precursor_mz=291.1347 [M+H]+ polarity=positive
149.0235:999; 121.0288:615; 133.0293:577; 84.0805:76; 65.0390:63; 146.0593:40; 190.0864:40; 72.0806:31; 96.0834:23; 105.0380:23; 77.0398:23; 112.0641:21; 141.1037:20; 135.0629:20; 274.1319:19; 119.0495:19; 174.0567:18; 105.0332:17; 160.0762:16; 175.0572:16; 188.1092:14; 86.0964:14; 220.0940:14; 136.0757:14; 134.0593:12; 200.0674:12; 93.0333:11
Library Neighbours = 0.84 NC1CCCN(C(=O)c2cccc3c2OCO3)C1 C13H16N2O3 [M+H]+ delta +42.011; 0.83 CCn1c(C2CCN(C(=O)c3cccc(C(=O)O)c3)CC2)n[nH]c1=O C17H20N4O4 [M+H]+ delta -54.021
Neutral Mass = 290.1267
Formula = C15H18N2O4
Fragments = 190.0864 C11H12NO2+, 149.0235 C8H5O3+, 146.0593 C9H8NO+, 133.0293 C8H5O2+, 121.0288 C7H5O2+, 84.0805 C5H10N+, 72.0806 C4H10N+, 65.0390 C5H5+
Diagnostic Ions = 77.0398 = phenyl
Smiles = CCN1CCCN(C(=O)c2cccc(C(=O)O)c2)CC1=O
Instrument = Bruker timsTOF Pro 2
Collision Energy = 40 eV
Ccs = 168.1
